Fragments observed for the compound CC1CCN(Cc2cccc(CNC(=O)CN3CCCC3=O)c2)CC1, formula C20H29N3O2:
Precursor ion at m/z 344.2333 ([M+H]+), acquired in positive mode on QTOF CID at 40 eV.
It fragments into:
abundant, over 30% at m/z 105.070 [C8H9+].
less abundant, 5 to 30% at m/z 96.044 [C5H6NO+] / 98.060 [C5H8NO+] / 120.081 [C8H10N+] / 132.081 [C9H10N+] / 160.076 [C10H10NO+] / 200.107 [C13H14NO+] / 344.232 [C20H30N3O2+].
CCS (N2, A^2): 178.1
